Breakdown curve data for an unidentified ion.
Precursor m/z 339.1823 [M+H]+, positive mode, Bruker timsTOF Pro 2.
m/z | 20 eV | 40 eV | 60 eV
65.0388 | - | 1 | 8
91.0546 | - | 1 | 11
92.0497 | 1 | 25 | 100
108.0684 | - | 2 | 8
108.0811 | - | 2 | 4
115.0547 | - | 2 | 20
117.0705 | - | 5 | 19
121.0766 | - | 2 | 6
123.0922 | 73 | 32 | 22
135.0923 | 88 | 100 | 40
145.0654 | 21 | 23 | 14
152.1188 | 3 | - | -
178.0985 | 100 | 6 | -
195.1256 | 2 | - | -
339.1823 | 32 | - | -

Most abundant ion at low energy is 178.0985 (C9H12N3O+); at high energy it is 92.0497 (C6H6N+).
Peak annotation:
178.0985 C9H12N3O+, 145.0654 C10H9O+, 135.0923 C8H11N2+, 123.0922 C7H11N2+, 117.0705 C9H9+, 115.0547 C9H7+, 92.0497 C6H6N+, 91.0546 C7H7+
Formula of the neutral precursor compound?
C19H22N4O2
Best-matching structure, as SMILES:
CC(NC(=O)NCc1cccnc1N(C)C)c1cc2ccccc2o1
